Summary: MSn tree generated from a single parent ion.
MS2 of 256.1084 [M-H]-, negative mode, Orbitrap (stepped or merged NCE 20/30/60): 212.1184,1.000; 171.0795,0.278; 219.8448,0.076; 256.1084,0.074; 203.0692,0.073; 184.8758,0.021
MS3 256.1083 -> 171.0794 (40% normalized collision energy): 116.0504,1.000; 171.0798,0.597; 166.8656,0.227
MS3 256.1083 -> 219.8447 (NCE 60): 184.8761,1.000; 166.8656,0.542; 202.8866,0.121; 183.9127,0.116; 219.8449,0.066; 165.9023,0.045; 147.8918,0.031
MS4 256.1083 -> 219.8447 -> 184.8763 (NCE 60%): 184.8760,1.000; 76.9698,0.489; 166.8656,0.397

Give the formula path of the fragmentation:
C14H14N3O2- -(C4H5O2)-> C10H9N3-
- Formula: C14H15N3O2
- Write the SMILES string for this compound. c1(-c2cccc(C)c2)nnc2n1CC(C(=O)O)CC2
- Which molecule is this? 3-(3-methylphenyl)-5H,6H,7H,8H-[1,2,4]triazolo[4,3-a]pyridine-6-carboxylic acid
